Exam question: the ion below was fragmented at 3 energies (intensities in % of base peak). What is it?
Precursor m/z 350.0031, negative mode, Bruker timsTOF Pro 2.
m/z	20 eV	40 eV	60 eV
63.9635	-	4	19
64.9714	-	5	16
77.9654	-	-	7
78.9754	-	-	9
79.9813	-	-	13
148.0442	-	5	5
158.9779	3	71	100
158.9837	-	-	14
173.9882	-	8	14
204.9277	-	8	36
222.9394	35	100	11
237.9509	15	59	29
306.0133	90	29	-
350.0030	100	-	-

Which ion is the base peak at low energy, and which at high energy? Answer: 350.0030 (C13H14Cl2NO4S-) and 158.9779 (C7H5Cl2-), respectively.
- Which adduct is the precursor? [M-H]-
- Product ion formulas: 306.0133 C12H14Cl2NO2S-; 237.9509 C7H6Cl2NO2S-; 222.9394 C7H5Cl2O2S-; 204.9277 C7H3Cl2OS-; 158.9779 C7H5Cl2-; 79.9813 H2NO2S-; 64.9714 HO2S-; 63.9635 O2S-
- Which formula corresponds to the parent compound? C13H15Cl2NO4S
- Output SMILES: Cc1cc(Cl)c(Cl)cc1S(=O)(=O)N1CCC(C(=O)O)CC1
